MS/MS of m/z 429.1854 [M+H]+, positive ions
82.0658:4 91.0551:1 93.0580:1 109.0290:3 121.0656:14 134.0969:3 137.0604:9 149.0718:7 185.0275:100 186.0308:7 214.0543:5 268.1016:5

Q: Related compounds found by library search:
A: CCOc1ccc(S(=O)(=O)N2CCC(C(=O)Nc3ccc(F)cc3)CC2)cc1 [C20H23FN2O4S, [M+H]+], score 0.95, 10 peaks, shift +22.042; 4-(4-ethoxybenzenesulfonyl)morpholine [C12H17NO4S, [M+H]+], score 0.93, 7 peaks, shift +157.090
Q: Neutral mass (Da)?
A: 428.1770
Q: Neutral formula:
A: C23H28N2O4S
Q: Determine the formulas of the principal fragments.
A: 268.1016 C13H18NO3S+; 214.0543 C9H12NO3S+; 185.0275 C8H9O3S+; 121.0656 C8H9O+; 82.0658 C5H8N+
Q: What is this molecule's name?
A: 1-(4-ethoxybenzenesulfonyl)-N-phenyl-N-(prop-2-en-1-yl)piperidine-4-carboxamide
Q: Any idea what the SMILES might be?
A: C=CCN(C(=O)C1CCN(S(=O)(=O)c2ccc(OCC)cc2)CC1)c1ccccc1
Q: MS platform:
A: Bruker timsTOF Pro 2
Q: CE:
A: 40 eV
Q: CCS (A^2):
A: 202.2
